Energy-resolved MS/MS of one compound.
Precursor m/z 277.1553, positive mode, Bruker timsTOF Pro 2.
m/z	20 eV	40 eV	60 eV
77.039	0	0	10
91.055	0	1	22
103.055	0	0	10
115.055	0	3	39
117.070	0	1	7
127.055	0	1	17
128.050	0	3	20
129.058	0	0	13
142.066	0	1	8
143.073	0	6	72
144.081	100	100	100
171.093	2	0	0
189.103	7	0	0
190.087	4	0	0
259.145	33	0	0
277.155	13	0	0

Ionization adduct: [M+H]+
Can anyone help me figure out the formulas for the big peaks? 259.145 C15H19N2O2+, 144.081 C10H10N+, 143.073 C10H9N+, 129.058 C9H7N+, 128.050 C9H6N+, 127.055 C10H7+, 115.055 C9H7+
Candidate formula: C15H20N2O3
Please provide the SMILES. Cc1cn(CC(=O)NC(C)(CO)CO)c2ccccc12
